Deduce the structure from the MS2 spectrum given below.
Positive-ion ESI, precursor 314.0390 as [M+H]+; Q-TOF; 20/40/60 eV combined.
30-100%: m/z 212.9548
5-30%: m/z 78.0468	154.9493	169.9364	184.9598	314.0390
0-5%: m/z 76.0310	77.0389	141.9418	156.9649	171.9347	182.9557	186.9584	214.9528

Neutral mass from [M+H]+: 314.0390 - 1.0073 = 313.0317 Da.
Elemental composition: C13H16BrNO3, +1.2 ppm, RDBE 6.
Explained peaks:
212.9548 C8H6BrO2+, loss of C5H11NO
184.9598 C7H6BrO+, loss of C6H11NO2
169.9364 C6H3BrO+, loss of C7H14NO2
154.9493 C6H4Br+, loss of C7H13NO3
78.0468 C6H6+, loss of C7H11BrNO3
Best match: O1CCN(C(=O)c2cc(OC)ccc2Br)CC1C [C13H16BrNO3]
